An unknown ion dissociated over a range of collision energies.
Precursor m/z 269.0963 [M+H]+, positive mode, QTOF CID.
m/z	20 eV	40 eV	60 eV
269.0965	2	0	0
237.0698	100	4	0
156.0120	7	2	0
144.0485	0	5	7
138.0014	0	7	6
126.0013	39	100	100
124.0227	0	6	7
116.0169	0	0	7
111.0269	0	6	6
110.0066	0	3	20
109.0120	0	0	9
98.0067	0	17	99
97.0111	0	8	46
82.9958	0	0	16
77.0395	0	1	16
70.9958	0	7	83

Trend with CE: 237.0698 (C11H13N2O2S+) dominant early, 126.0013 (C5H4NOS+) dominant late.
FORMULA: C12H16N2O3S
SMILES: COCc1ncsc1C(=O)N1CCOCC12CC2
NAME: 4-[4-(methoxymethyl)-1,3-thiazole-5-carbonyl]-7-oxa-4-azaspiro[2.5]octane
